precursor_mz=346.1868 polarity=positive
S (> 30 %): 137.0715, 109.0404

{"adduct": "[M+H]+", "candidate_formulas": "C17H23N5O3 (-1.6 ppm), C12H23F4N5O2 (+2.1 ppm), C11H28ClN5O5 (+4.7 ppm), C15H22F3N5O (+5.4 ppm); 38 CHNOPSFCl formulas within 10 ppm", "formula": "C17H23N5O3", "fragments": "137.0715 C7H9N2O+; 109.0404 C5H5N2O+", "smiles": "CCn1ncc(C(=O)N2CCC3CCC32c2nnc(COC)o2)c1C", "instrument": "Bruker timsTOF Pro 2", "collision_energy": "40 eV", "ccs": "244.8"}
